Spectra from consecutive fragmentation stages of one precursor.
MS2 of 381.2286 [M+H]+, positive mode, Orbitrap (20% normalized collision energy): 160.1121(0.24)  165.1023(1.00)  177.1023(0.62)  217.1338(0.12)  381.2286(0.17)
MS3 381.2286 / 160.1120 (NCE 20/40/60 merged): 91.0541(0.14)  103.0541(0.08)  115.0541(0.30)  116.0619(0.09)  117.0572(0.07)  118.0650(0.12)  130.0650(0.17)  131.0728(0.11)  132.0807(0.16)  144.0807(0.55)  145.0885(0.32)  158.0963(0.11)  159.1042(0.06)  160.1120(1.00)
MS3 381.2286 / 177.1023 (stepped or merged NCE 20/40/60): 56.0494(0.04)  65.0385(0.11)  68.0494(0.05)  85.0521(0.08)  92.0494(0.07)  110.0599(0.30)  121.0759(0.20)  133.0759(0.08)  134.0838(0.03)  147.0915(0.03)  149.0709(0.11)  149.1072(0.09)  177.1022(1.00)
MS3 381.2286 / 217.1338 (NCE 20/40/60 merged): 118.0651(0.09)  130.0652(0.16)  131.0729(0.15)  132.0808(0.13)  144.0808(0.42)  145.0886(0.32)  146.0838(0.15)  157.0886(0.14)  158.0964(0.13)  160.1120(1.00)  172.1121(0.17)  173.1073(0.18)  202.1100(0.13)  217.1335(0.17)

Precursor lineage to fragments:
C22H29N4O2+, minus C11H15N3O2 gives C11H14N+
C22H29N4O2+, minus C12H16N2O gives C10H13N2O+
C22H29N4O2+, minus C9H12N2O gives C13H17N2O+
1. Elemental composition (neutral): C22H28N4O2
2. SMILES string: C1COCCN1c1ncccc1CNC(=O)C1(c2ccc(N(C)C)cc2)CC1
